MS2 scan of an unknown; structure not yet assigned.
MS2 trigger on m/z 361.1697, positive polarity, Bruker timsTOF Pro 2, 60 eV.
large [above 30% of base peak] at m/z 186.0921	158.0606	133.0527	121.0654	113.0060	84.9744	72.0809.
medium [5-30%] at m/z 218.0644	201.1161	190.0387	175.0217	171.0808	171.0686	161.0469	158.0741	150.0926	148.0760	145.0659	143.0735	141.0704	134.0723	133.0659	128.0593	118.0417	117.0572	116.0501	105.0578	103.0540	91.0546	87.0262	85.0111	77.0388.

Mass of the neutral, [M+H]+ basis: 361.1697 - 1.0073 = 360.1624 Da
Formula: C18H24N4O2S, +1.2 ppm, RDBE 9 (one of 74 candidates at 10 ppm).
Top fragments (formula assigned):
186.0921 C12H12NO+, loss of C6H13N3OS
171.0808 C12H11O+, loss of C6H14N4OS
171.0686 C6H11N4S+, loss of C12H14O2
158.0606 C10H8NO+, loss of C8H17N3OS
148.0760 C9H10NO+, loss of C9H15N3OS
121.0654 C8H9O+, loss of C10H16N4OS
117.0572 C8H7N+, loss of C10H18N3O2S
91.0546 C7H7+, loss of C11H18N4O2S; benzyl/tropylium
72.0809 C4H10N+, loss of C14H15N3O2S
Explained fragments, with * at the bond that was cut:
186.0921 *CC(c1ccc(O*)cc1)N1CCCC1
148.0760 *NCC(*)c1ccc(OC)cc1
121.0654 *C(*)c1ccc(OC)cc1
72.0809 *N1CCCC1
The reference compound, CCc1nnsc1C(=O)NCC(c1ccc(OC)cc1)N1CCCC1, has the formula C18H24N4O2S.
